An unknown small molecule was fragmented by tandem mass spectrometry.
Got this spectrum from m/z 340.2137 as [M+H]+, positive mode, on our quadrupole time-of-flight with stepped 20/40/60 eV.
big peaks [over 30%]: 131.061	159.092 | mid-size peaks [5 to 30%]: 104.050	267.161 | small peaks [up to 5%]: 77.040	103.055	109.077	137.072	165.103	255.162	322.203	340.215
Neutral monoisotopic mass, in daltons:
339.2059
Assigned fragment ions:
159.092 C10H11N2+; 131.061 C8H7N2+; 109.077 C6H9N2+; 104.050 C7H6N+; 77.040 C6H5+
m/z 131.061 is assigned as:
C8H7N2+
Neutral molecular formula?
C19H25N5O
What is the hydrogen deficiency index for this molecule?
10
Please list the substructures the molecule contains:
secondary amine, benzene ring, pyrazole
Structure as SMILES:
CCn1nc(CNC2CCOC2c2cn(C)nc2C)c2ccccc21
